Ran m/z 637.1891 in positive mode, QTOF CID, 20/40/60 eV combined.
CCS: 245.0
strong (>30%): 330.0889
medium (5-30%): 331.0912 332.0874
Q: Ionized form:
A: [2M+Na]+
Q: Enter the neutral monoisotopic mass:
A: 307.0991
Q: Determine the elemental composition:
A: C14H17N3O3S
